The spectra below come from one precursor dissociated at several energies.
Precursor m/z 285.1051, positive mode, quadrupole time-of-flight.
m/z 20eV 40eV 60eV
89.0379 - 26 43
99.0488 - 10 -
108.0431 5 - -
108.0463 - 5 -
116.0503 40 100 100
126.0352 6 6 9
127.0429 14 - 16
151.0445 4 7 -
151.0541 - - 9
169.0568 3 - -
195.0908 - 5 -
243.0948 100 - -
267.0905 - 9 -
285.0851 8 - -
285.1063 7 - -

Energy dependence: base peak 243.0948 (C14H15N2S+) at low CE -> 116.0503 (C8H6N+) at high CE.
Adduct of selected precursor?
[M+H-2H2O]+
Elemental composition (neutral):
C16H20N2O3S
Best-matching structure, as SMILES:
CNS(=O)(=O)c1ccc(NCc2ccc(C)c(OC)c2)cc1
